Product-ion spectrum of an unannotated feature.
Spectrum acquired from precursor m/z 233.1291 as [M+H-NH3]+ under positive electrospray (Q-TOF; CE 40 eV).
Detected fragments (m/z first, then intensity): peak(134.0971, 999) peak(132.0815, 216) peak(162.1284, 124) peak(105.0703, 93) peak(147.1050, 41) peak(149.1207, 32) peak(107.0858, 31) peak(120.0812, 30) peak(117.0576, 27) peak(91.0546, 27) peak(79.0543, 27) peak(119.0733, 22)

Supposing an [M+H-NH3]+ ion, M works out to 233.1291 + 16.0193 = 249.1484 Da.
There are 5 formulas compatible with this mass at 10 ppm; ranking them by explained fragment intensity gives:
C13H19N3O2 +2.6 ppm, 100%
C10H20FN3O3 -2.0 ppm, 5%
C11H24NO3P -4.0 ppm, 3%
C8H20ClN7 +6.0 ppm, 3%
C12H24ClNO2 -4.8 ppm, 0%
Highest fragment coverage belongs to C13H19N3O2, which deviates by +2.6 ppm and has RDBE 6.
Annotated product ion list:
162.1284 C11H16N+, loss of C2HNO2
147.1050 C10H13N+, loss of C3H4NO2
134.0971 C9H12N+, loss of C4H5NO2
132.0815 C9H10N+, loss of C4H7NO2
105.0703 C8H9+, loss of C5H8N2O2
Substructures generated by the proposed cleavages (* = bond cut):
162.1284 *CN(CC)c1ccc(C)cc1C
147.1050 *N(CC)c1ccc(C)cc1C
105.0703 *c1ccc(C)cc1C
So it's c1c(C)ccc(N(CC)CC(=O)NC(N)=O)c1C, which fits C13H19N3O2.
